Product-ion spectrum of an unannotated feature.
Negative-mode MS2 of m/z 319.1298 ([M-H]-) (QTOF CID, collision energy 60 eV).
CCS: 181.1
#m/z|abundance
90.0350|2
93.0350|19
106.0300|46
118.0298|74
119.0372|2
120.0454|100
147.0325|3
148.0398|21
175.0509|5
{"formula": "C16H20N2O5", "groups": "carboxylic acid, amide, lactam, benzene ring", "smiles": "c1(C(=O)NCC(CC)(CC)C(=O)O)ccc2c(c1)OCC(=O)N2"}
